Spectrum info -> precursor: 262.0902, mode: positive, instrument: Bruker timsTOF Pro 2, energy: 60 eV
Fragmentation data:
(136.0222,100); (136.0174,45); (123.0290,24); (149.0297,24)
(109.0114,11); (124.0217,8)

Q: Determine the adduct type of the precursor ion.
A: [M+H-CH3OH]+
Q: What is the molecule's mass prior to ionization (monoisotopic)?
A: 293.1086
Q: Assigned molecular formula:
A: C15H19NO3S
Q: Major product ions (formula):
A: 149.0297 C8H7NS+, 136.0222 C7H6NS+, 124.0217 C6H6NS+, 109.0114 C6H5S+
Q: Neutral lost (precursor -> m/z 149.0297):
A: C6H9O2
Q: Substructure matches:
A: ester, amide, methoxy, thioether, benzene ring
Q: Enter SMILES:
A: COC(=O)CCC(=O)N1CC(C)CSc2ccccc21
